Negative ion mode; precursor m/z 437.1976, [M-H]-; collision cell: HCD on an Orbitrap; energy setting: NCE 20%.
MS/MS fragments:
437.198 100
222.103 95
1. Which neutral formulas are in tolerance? C27H26N4O2 (-1.6 ppm), C15H34F3N4O3PS (+1.7 ppm), C22H29F3N4S (-3.7 ppm), C23H22N10 (+4.5 ppm); 75 CHNOPSFCl formulas within 5 ppm
2. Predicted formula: C27H26N4O2
3. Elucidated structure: COCCn1cc(CC(=O)NC(c2ccccc2)c2nc3ccccc3[nH]2)c2ccccc21
